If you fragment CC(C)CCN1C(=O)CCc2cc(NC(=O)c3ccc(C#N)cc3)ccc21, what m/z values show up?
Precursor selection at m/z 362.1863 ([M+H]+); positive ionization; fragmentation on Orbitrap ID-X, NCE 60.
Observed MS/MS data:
intense [30-100%]: 130.0287 [C8H4NO+]
moderate [5-30%]: 292.1086 [C17H14N3O2+] / 274.0980 [C17H12N3O+] / 250.0977 [C15H12N3O+] / 162.0788 [C9H10N2O+] / 122.0600 [C7H8NO+] / 43.0543 [C3H7+] / 41.0386 [C3H5+]
